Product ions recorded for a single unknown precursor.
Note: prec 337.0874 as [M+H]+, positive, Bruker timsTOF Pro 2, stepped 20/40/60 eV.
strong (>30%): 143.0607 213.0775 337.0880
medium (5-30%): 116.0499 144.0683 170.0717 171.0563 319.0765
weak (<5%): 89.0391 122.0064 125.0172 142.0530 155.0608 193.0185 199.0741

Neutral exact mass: 336.0793. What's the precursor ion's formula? C16H13N6OS+. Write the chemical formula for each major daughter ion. 319.0765 C16H11N6S+, 171.0563 C10H7N2O+, 170.0717 C10H8N3+, 144.0683 C9H8N2+, 143.0607 C9H7N2+. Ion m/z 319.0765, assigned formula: C16H11N6S+. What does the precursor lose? H2O (water) to 319.0765. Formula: C16H12N6OS. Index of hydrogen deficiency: 14. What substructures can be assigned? amide; benzene ring; thiophene; imidazole. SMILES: O=C(Nc1nnc(-c2cccs2)[nH]1)c1cccc(-n2ccnc2)c1. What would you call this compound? 3-(1H-imidazol-1-yl)-N-[5-(thiophen-2-yl)-4H-1,2,4-triazol-3-yl]benzamide.
